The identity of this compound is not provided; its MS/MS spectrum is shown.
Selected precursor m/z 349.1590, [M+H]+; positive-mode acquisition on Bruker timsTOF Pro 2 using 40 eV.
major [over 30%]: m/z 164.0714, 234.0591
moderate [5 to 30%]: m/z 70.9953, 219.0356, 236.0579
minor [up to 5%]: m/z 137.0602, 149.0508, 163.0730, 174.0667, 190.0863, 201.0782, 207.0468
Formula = C18H24N2O3S
Smiles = c1(OC)cc(OC)ccc1-c1nc(CN2CC(C)OCC2C)cs1
